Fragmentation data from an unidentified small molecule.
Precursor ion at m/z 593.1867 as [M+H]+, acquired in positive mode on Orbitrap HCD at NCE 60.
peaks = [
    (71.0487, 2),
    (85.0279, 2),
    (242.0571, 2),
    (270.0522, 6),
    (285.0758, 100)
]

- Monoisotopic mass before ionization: 592.1792
- Deduce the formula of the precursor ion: C28H33O14+
- Give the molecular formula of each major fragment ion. 285.0758 C16H13O5+, 270.0522 C15H10O5+
- m/z 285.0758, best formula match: C16H13O5+
- Which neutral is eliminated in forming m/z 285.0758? C12H20O9
- Top-ranked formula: C28H32O14
- Calculate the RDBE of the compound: 13
- What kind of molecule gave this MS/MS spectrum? Phenylpropanoids and polyketides > Flavonoids
- Which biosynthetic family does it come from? Shikimates and Phenylpropanoids / Flavonoids
- What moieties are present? phenol; alcohol; methoxy; glycoside; benzene ring
- Give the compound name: Linarin
- Inferred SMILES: COc1ccc(-c2cc(=O)c3c(O)cc(OC4OC(COC5OC(C)C(O)C(O)C5O)C(O)C(O)C4O)cc3o2)cc1
- What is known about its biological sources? Buddleja officinalis, Cirsium japonicum, Chrysanthemum x morifolium, Buddleja globosa, among others
